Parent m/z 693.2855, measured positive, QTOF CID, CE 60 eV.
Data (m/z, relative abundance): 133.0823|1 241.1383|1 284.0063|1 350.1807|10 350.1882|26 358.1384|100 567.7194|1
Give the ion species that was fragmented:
[2M+Na]+
What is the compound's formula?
C17H17N7O
Note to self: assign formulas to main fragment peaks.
358.1384 C17H17N7NaO+
Structure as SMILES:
N#Cc1c(CCCNC(=O)c2cc[nH]n2)nn(-c2ccccc2)c1N
